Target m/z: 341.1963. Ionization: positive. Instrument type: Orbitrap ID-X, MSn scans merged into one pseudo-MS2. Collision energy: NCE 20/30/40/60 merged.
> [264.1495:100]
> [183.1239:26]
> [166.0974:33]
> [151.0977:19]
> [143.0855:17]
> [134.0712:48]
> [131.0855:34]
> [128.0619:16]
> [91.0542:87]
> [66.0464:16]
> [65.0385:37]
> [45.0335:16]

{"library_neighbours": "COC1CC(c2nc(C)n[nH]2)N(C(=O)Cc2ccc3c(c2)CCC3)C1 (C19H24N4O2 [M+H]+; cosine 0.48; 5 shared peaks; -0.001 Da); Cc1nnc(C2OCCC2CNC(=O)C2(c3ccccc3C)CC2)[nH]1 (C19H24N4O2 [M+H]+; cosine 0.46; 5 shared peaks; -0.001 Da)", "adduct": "[M+H]+", "neutral_mass": "340.1899", "formula": "C19H24N4O2", "diagnostic_ions": "91.0542 = benzyl/tropylium", "groups": "amide, methoxy, benzene ring", "smiles": "COCc1nc2n(n1)CCCC2NC(=O)C(c1ccccc1)C1CC1"}
